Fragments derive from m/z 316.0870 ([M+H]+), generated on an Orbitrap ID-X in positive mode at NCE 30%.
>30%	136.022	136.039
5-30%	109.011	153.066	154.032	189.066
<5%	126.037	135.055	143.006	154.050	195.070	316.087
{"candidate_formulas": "C11H20ClFNO4P (-1.7 ppm), C14H19ClNO3P (+2.0 ppm), C14H13N5O2S (+2.3 ppm); 27 CHNOPSFCl formulas within 5 ppm", "formula": "C14H13N5O2S", "precursor_ion": "C14H14N5O2S+", "groups": "amide, methoxy, pyridine, thiophene", "smiles": "COc1ncccc1C(=O)NCc1cn(-c2ccsc2)nn1"}
